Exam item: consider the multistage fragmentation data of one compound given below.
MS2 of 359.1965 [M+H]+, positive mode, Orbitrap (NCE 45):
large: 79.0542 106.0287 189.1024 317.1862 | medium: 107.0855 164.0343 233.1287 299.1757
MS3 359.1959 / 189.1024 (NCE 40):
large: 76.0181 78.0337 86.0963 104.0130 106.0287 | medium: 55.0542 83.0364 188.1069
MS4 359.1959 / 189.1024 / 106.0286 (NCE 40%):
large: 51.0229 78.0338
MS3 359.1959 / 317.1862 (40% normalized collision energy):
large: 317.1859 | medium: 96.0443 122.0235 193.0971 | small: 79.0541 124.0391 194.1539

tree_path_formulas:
C20H27N2O4+, minus C9H14O3 gives C11H13N2O+, minus C5H9N gives C6H4NO+
C20H27N2O4+, minus C2H2O gives C18H25N2O3+
Question: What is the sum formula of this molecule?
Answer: C20H26N2O4
Question: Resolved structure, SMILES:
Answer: COC(=O)c1ccnc(C(=O)N2CC(C)(C)OC3(CC4CCC3C4)C2)c1
